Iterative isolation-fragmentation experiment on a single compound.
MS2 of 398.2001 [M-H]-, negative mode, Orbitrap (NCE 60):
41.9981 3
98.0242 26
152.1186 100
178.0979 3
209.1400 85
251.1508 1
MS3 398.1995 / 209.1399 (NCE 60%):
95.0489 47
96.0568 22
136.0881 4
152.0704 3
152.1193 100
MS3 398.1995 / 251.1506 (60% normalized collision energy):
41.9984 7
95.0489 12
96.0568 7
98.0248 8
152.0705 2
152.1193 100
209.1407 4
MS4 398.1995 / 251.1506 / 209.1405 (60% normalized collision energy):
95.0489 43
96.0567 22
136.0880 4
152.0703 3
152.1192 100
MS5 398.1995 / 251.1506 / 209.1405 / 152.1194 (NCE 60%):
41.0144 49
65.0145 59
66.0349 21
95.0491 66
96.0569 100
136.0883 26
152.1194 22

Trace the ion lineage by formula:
C21H25FN5O2-, minus C11H8FNO gives C10H17N4O-
C21H25FN5O2-, minus C9H6FN gives C12H19N4O2-, minus C2H2O gives C10H17N4O-, minus C2H3NO gives C8H14N3-
Formula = C21H26FN5O2
Smiles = CC(=O)NC(Cc1c[nH]c2cc(F)ccc12)C(=O)Nc1cc(CC(C)(C)C)[nH]n1
